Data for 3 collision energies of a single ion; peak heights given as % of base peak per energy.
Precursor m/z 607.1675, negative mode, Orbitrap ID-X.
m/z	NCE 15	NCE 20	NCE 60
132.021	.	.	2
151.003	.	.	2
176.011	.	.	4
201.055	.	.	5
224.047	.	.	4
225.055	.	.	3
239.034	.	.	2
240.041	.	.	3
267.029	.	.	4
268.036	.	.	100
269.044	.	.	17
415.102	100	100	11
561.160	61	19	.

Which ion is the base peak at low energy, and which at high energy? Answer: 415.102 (C21H19O9-) and 268.036 (C15H8O5-), respectively.
- State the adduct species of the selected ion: [M+HCOO]-
- What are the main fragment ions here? 561.160 C27H29O13-; 415.102 C21H19O9-; 269.044 C15H9O5-; 268.036 C15H8O5-
- Candidate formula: C27H30O13
- What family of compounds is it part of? Phenylpropanoids and polyketides > Isoflavonoids > Isoflavonoid O-glycosides
- NP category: Shikimates and Phenylpropanoids; Isoflavonoids; Isoflavones
- Please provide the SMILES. c1c(OC2OC(C)C(O)C(O)C2O)cc2occ(-c3ccc(OC4OC(C)C(O)C(O)C4O)cc3)c(=O)c2c1O
- Typical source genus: Streptomyces
